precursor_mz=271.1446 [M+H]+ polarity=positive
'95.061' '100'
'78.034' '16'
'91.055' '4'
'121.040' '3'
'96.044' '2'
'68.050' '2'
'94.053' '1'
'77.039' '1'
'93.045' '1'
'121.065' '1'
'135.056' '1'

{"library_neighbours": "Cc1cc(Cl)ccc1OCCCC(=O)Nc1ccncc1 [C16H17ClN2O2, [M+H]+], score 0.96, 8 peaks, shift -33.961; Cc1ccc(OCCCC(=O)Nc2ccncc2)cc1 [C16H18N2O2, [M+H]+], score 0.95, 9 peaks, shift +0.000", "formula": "C16H18N2O2", "smiles": "Cc1ccccc1OCCCC(=O)Nc1ccncc1", "name": "4-(2-methylphenoxy)-N-(pyridin-4-yl)butanamide", "instrument": "Bruker timsTOF Pro 2", "collision_energy": "60 eV", "ccs": "164.0"}
